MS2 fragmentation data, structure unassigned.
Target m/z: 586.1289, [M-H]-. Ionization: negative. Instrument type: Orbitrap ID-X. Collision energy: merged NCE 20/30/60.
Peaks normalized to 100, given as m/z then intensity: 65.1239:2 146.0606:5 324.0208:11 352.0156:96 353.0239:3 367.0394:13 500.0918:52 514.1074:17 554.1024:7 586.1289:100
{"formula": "C32H27Cl2N3O4", "smiles": "COc1ccc2cc(-c3cc(-c4cc(Cl)cc(Cl)c4)nn3C(C)c3ccc(C(=O)NCCC(=O)O)cc3)ccc2c1"}
